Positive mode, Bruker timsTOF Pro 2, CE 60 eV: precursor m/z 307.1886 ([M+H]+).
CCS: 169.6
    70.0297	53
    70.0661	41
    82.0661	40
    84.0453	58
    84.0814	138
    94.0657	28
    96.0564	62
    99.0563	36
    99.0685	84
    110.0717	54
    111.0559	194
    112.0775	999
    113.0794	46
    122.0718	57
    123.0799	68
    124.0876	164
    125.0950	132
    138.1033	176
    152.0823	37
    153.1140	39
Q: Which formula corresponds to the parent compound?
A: C14H22N6O2
Q: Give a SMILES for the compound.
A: Cc1nnc(C2CN(Cc3n[nH]c(C(C)C)n3)CC(C)O2)o1
